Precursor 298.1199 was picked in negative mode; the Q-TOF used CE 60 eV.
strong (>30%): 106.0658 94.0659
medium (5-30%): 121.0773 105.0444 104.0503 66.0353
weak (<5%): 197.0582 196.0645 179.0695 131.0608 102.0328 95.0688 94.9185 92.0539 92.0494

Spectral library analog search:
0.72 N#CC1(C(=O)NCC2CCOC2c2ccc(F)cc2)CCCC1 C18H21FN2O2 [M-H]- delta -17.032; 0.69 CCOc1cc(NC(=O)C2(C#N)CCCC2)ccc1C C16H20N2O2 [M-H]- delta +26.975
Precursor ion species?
[M-H]-
Based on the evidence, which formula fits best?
C16H17N3O3
Structure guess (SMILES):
c1(C)ccc(NC(=O)c2c(C3CC3)cnn2C)cc1C(=O)O
